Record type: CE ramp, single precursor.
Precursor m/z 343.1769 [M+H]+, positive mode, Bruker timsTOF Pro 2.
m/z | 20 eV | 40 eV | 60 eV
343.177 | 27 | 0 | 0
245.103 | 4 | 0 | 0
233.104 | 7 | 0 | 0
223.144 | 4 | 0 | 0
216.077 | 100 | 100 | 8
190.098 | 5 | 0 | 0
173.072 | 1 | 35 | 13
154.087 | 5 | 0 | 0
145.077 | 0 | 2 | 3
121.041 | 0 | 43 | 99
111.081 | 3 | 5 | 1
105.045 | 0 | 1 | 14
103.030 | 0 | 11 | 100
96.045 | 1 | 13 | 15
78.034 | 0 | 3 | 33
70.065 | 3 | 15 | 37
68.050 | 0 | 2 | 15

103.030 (C6H3N2+) becomes the base peak at high energy, while 216.077 (C11H10N3O2+) holds that role at low energy.
For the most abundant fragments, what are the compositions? 216.077 C11H10N3O2+, 173.072 C10H9N2O+, 121.041 C6H5N2O+, 105.045 C6H5N2+, 103.030 C6H3N2+, 96.045 C5H6NO+, 78.034 C5H4N+, 70.065 C4H8N+. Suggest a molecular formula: C18H22N4O3. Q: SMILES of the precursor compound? N#Cc1ccc(OC2CCN(C(=O)NC3CC34CCOCC4)C2)nc1.
